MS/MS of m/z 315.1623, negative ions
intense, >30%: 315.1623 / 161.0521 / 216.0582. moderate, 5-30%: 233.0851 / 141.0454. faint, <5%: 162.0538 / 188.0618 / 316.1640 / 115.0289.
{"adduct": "[M-H]-", "formula": "C17H21FN4O", "smiles": "CC1(C)CCCN1C(=O)NCc1ccc(-n2ccnc2)c(F)c1", "name": "N-{[3-fluoro-4-(1H-imidazol-1-yl)phenyl]methyl}-2,2-dimethylpyrrolidine-1-carboxamide", "instrument": "Bruker timsTOF Pro 2", "collision_energy": "stepped 20/40/60 eV", "ccs": "182.4"}
